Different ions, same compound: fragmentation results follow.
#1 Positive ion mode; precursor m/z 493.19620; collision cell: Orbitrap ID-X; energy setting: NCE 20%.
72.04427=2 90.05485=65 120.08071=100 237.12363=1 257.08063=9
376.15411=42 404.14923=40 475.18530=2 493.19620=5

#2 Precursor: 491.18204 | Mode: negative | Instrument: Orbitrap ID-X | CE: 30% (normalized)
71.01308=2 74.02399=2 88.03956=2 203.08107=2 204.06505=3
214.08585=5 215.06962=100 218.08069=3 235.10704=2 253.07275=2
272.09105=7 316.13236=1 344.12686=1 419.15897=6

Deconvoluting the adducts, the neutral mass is 492.1889 from 493.19620 as [M+H]+; 492.1893 from 491.18204 as [M-H]-.
1. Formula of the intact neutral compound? C27H28N2O7
2. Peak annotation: from the [M+H]+ precursor, 404.14923 C24H22NO5+, 376.15411 C23H22NO4+, 257.08063 C15H13O4+, 120.08071 C8H10N+, 90.05485 C3H8NO2+
3. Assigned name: EiM07-17368
4. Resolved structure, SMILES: Cc1cc(OCC(=O)NC(Cc2ccccc2)C(=O)NCCC(=O)O)c2c3c(c(=O)oc2c1)CCC3
